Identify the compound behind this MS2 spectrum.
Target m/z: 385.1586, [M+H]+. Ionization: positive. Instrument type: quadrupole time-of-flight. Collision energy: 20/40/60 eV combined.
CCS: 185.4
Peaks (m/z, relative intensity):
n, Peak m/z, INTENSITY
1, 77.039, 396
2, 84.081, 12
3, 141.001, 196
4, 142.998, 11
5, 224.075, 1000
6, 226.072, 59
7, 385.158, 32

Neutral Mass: 384.1508
Precursor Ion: C21H25N2O3S+
Diagnostic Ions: 77.039 = phenyl
Formula: C21H24N2O3S
Groups: amide, sulfonamide, benzene ring, piperidine
Smiles: CC1Cc2ccccc2N1C(=O)C1CCCCN1S(=O)(=O)c1ccccc1
